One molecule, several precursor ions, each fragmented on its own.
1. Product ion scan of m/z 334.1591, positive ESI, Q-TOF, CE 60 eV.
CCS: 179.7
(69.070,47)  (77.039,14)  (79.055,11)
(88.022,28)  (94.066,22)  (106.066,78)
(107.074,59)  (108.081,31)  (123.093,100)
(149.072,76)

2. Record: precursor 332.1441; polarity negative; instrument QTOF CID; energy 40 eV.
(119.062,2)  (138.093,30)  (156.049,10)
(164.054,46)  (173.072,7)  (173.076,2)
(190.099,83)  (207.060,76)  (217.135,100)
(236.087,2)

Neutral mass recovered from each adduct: 333.1518 from 334.1591 as [M+H]+, 333.1514 from 332.1441 as [M-H]-.
1. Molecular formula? C17H23N3O2S
2. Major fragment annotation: from the [M-H]- precursor, 207.060 C10H11N2OS-, 190.099 C10H12N3O-, 164.054 C9H10NS-, 156.049 C7H10NOS-, 138.093 C8H12NO-
3. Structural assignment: c1(C)ccc(CNC(=O)C2CSCN2C(=O)C2CCCC2)cn1
